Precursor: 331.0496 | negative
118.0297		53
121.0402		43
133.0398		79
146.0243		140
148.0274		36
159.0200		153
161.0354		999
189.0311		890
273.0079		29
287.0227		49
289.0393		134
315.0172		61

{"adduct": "[M-H]-", "neutral_mass": "332.0564", "formula": "C16H13ClN2O4", "rdbe": "11", "name": "4-chloro-2-methoxy-N-(3-oxo-3,4-dihydro-2H-1,4-benzoxazin-7-yl)benzamide", "smiles": "COc1cc(Cl)ccc1C(=O)Nc1ccc2c(c1)OCC(=O)N2", "instrument": "Bruker timsTOF Pro 2", "collision_energy": "40 eV", "ccs": "178.5"}
